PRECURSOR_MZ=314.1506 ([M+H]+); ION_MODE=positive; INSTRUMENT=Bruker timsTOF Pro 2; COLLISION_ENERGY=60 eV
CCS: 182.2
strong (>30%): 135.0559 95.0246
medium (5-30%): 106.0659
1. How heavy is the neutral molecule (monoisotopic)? 313.1426
2. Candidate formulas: C10H19N9OS (0.0 ppm), C17H19N3O3 (+2.2 ppm), C14H26ClF2NS (-3.0 ppm), C12H20ClN7O (+4.9 ppm); 35 CHNOPSFCl formulas within 10 ppm
3. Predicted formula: C17H19N3O3
4. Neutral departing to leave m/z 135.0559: C10H13NO2
5. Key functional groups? carboxylic acid, amide, benzene ring, pyrazole
6. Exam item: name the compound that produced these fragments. 3-[4-(1-cyclopropyl-1H-pyrazole-4-amido)phenyl]-2-methylpropanoic acid
7. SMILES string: CC(Cc1ccc(NC(=O)c2cnn(C3CC3)c2)cc1)C(=O)O
